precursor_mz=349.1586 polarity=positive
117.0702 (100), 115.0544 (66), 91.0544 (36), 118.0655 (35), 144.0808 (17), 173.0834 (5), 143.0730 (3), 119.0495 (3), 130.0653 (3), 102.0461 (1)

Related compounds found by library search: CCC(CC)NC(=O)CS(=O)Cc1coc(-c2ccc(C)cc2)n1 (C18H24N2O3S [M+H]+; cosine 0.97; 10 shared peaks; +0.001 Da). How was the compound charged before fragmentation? [M+H]+. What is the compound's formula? C18H24N2O3S. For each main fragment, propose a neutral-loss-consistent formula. 173.0834 C11H11NO+; 144.0808 C10H10N+; 143.0730 C10H9N+; 118.0655 C8H8N+; 91.0544 C7H7+. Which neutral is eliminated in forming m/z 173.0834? C7H14NO2S. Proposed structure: Cc1ccc(-c2nc(CS(=O)C(C)C(=O)NC(C)(C)C)co2)cc1. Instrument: Bruker timsTOF Pro 2. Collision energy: 60 eV. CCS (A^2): 184.1.
